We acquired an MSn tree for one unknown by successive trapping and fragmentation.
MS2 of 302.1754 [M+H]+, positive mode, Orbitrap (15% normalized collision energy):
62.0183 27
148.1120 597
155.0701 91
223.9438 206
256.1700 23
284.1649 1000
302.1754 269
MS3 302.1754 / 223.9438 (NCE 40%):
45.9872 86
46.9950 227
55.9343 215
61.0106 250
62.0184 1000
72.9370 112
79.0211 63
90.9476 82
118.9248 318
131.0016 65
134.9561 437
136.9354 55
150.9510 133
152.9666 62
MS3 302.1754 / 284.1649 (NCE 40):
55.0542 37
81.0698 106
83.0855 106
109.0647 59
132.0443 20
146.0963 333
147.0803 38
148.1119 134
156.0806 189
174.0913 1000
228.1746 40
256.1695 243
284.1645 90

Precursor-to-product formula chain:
C18H24NO3+, minus H2O gives C18H22NO2+
{"formula": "C18H23NO3", "smiles": "O=C(O)C1CCCCC1C(=O)Nc1cccc2c1CCCC2"}
